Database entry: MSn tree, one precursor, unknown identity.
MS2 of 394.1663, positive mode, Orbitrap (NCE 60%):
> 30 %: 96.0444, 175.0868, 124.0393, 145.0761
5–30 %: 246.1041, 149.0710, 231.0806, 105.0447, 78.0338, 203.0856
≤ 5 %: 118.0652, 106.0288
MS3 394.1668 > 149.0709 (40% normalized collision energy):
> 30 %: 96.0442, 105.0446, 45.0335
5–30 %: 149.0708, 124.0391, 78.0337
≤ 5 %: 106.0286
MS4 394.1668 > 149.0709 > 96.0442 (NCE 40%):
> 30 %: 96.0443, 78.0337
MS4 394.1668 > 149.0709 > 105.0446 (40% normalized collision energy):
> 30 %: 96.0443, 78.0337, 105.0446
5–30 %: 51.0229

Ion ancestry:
C21H21FN5O2+ -(C13H12FN3O)-> C8H9N2O+ -(C3H3N)-> C5H6NO+
C21H21FN5O2+ -(C13H12FN3O)-> C8H9N2O+ -(C2H4O)-> C6H5N2+
Question: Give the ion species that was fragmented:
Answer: [M+H]+
Question: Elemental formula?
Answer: C21H20FN5O2
Question: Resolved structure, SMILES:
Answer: COc1ccc(-c2ncnc(N3CCN(C(=O)c4ccccn4)CC3)c2F)cc1
